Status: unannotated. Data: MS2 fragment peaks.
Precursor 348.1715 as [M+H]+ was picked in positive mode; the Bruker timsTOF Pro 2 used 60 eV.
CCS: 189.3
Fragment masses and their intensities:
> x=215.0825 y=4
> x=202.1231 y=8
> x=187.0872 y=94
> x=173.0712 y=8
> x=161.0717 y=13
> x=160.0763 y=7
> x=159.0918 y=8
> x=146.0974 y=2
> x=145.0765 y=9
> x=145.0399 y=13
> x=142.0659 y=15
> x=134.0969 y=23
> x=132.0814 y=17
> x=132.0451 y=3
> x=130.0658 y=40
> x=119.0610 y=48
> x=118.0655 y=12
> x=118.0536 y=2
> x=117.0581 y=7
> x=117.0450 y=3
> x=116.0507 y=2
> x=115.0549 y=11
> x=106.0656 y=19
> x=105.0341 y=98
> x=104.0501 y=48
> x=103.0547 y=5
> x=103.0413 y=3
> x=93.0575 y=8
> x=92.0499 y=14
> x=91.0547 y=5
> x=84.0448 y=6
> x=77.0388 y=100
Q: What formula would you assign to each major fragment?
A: 187.0872 C11H11N2O+; 130.0658 C9H8N+; 119.0610 C7H7N2+; 104.0501 C7H6N+; 77.0388 C6H5+
Q: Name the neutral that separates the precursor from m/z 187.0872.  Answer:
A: C10H11NO
Q: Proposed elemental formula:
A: C21H21N3O2
Q: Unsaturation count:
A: 13
Q: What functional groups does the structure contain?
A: amide, benzene ring
Q: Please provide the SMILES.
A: CC1CN(C(=O)CCCc2nnc(-c3ccccc3)o2)c2ccccc21
